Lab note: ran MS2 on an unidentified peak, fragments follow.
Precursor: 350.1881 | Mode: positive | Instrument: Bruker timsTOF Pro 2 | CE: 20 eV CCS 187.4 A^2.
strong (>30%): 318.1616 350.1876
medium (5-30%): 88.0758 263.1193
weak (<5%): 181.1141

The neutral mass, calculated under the [M+H]+ assumption, is 350.1881 - 1.0073 = 349.1808 Da.
Accurate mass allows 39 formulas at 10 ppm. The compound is C18H24FN3O3 (+1.9 ppm, 8 rings plus double bonds).
Product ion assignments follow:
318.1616 C17H21FN3O2+, loss of methanol (CH4O)
263.1193 C14H16FN2O2+, loss of C4H9NO
88.0758 C4H10NO+, loss of C14H15FN2O2
The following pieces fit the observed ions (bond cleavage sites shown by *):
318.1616 *CCN1CC(C(=O)N2CCN(c3ccc(F)cc3)CC2)CC1=O
263.1193 *C(=O)CC(*)C(=O)N1CCN(c2ccc(F)cc2)CC1
88.0758 *CN(*)CCOC
Note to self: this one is COCCN1CC(C(=O)N2CCN(c3ccc(F)cc3)CC2)CC1=O, C18H24FN3O3.
